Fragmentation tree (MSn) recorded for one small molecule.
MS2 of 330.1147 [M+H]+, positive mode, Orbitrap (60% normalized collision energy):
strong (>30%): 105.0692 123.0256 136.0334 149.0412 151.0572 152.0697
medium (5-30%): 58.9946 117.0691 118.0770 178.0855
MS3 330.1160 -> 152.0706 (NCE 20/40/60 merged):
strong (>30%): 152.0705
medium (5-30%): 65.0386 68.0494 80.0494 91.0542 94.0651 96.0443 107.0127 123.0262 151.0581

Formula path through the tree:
C18H20NO3S+ -(C10H10OS)-> C8H10NO2+
Formula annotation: C18H19NO3S. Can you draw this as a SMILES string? Cc1ccc(SC(C)C(=O)Nc2ccc3c(c2)OCCO3)cc1. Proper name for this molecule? N-(2,3-dihydro-1,4-benzodioxin-6-yl)-2-[(4-methylphenyl)sulfanyl]propanamide.
